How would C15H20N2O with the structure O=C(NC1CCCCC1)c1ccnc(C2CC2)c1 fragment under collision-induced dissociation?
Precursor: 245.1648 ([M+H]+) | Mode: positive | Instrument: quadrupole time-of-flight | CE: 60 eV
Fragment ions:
large, above 30% of base peak:
78.034 / 80.050 / 91.055 / 92.050 / 118.065 / 119.073 / 120.081
medium, 5-30%:
163.087
